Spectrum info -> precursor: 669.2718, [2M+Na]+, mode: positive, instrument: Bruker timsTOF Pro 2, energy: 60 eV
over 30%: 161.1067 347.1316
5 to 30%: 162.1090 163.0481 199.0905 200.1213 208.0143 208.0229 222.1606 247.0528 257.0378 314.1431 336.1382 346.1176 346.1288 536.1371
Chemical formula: C14H21N5O2S
double_bond_equivalents: 7
Q: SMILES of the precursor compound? CCc1nn(C)c(CC)c1S(=O)(=O)Nc1nc(C)cc(C)n1
